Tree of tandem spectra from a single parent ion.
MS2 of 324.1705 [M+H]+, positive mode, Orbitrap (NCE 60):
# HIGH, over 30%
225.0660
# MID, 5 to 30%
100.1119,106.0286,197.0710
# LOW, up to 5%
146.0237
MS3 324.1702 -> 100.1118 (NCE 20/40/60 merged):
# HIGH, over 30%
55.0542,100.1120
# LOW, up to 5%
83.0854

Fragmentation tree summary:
C19H22N3O2+ -(C13H8N2O2)-> C6H14N+
- What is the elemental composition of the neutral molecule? C19H21N3O2
- What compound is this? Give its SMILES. c1cc(C(=O)Nc2ccccc2C(=O)N2CCCCCC2)ccn1
